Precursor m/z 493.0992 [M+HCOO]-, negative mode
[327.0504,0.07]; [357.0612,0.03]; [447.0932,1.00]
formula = C21H20O11
np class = Shikimates and Phenylpropanoids; Flavonoids
smiles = O=c1cc(-c2ccc(O)c(O)c2)oc2c(C3OC(CO)C(O)C(O)C3O)c(O)cc(O)c12
name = Orientin
instrument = Orbitrap ID-X
collision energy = 15% (normalized)
